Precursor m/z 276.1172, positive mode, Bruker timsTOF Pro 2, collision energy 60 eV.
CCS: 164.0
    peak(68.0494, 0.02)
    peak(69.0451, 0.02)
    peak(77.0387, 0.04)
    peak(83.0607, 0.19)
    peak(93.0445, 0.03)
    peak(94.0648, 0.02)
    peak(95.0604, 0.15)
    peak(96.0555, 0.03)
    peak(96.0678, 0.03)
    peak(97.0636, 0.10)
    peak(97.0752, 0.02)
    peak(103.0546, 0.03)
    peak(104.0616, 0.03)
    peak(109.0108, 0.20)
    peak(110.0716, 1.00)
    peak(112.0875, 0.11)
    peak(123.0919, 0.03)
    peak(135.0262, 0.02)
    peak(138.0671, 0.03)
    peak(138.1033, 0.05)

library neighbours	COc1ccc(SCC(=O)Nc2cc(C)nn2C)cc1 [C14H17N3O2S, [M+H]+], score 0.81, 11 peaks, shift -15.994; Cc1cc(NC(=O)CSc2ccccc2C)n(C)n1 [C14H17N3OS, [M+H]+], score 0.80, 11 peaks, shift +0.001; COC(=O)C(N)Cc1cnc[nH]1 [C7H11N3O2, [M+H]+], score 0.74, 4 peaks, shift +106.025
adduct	[M+H]+
neutral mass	275.1092
formula	C14H17N3OS
diagnostic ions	77.0387 = phenyl
groups	amide; thioether; benzene ring; pyrazole
smiles	Cc1cc(NC(=O)C(C)Sc2ccccc2)n(C)n1
